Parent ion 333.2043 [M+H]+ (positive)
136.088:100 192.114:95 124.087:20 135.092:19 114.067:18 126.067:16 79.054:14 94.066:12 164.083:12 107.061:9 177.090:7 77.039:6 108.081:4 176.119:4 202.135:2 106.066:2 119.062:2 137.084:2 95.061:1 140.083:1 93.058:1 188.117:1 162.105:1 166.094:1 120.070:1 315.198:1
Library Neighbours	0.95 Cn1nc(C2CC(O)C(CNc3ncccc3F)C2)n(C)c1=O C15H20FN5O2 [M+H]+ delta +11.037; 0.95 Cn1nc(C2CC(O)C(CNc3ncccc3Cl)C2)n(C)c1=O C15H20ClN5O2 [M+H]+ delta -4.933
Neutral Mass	332.1961
Formula	C16H24N6O2
Smiles	Cc1cc(C)nc(NCC2CC(c3nn(C)c(=O)n3C)CC2O)n1
Instrument	Bruker timsTOF Pro 2
Collision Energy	40 eV
Ccs	187.4
